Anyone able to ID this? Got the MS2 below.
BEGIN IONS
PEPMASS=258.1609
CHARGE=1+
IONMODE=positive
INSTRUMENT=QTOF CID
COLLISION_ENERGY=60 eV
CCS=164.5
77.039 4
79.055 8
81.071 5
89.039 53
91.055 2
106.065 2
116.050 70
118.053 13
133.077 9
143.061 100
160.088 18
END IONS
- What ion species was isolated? [M+H]+
- Formula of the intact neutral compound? C15H19N3O
- Any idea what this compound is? (1r,4r)-4-[(7-methylquinazolin-4-yl)amino]cyclohexan-1-ol
- Any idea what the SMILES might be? Cc1ccc2c(NC3CCC(O)CC3)ncnc2c1
